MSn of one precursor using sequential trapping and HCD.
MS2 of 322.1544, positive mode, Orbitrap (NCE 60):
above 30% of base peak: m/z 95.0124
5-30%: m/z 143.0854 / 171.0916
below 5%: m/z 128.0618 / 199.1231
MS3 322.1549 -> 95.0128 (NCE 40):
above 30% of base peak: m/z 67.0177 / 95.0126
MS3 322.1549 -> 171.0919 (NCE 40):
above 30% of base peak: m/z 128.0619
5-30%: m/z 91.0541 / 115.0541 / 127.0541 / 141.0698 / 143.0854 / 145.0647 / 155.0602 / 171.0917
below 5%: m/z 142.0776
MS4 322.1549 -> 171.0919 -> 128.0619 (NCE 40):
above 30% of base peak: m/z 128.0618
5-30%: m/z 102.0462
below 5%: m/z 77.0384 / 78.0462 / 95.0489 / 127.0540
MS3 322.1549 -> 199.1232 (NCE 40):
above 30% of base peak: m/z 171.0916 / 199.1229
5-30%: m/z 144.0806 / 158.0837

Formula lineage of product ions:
C19H20N3O2+ -(C14H17N3)-> C5H3O2+
C19H20N3O2+ -(C8H9NO2)-> C11H11N2+ -(CH3N2)-> C10H8+
C19H20N3O2+ -(C6H5NO2)-> C13H15N2+
{"adduct": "[M+H]+", "formula": "C19H19N3O2", "smiles": "Cc1cccc(-c2cc3n(n2)CCCN(C(=O)c2ccoc2)C3)c1"}
